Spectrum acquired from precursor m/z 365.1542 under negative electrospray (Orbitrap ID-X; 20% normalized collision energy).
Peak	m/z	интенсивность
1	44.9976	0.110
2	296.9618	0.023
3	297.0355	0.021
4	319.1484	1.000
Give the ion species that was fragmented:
[M+HCOO]-
Candidate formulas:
C17H24N2O2S (+0.5 ppm), C15H26FO4P (+2.3 ppm), C14H22F2N2O4 (+3.9 ppm), C12H19F3N6O (-3.9 ppm), C15H29O3PS (-4.7 ppm); 15 CHNOPSFCl formulas within 5 ppm
Molecular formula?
C17H24N2O2S
Parent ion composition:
C18H25N2O4S-
Give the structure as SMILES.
CCOC(=O)C1CCN(C(=S)NCCc2ccccc2)CC1
Structure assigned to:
ethyl 1-[(2-phenylethyl)carbamothioyl]piperidine-4-carboxylate
